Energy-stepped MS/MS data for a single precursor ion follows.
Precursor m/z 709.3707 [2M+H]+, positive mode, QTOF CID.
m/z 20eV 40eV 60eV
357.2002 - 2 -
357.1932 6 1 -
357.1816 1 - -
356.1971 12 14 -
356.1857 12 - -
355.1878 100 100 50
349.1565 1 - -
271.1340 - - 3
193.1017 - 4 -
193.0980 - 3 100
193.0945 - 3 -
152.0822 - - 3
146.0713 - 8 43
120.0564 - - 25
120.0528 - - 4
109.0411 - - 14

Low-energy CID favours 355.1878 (C18H23N6O2+), whereas high-energy CID favours 193.0980 (C10H13N2O2+).
{"formula": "C18H22N6O2", "smiles": "Cc1c(C(=O)NC(C)c2nnc3ccccn23)cnn1C1CCOCC1", "name": "5-methyl-1-(oxan-4-yl)-N-(1-{[1,2,4]triazolo[4,3-a]pyridin-3-yl}ethyl)-1H-pyrazole-4-carboxamide"}
